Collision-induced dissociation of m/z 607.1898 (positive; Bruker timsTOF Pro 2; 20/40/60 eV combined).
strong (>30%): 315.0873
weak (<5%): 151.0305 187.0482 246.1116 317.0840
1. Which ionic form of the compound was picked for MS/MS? [2M+Na]+
2. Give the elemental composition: C13H16N4O2S
3. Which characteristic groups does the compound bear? amide, thiazole
4. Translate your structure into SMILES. Cc1nc(NC(=O)c2c(C)c(C)nn(C)c2=O)sc1C
